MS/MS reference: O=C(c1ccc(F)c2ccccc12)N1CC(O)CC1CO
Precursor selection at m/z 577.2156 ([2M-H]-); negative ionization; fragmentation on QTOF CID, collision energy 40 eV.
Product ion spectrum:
HIGH [over 30%]: [189.035]
MID [5 to 30%]: [230.062 [C13H9FNO2-], 212.072 [C13H10NO2-]]
LOW [up to 5%]: [170.062]
